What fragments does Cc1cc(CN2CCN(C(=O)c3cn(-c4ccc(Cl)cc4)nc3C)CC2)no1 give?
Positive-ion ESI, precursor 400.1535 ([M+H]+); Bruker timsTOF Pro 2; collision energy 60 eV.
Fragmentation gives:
MODERATE, 5-30%: 111.000 123.000 128.060 138.011 156.068 176.014
MAJOR, >30%: 150.011 219.032
CCS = 208.9
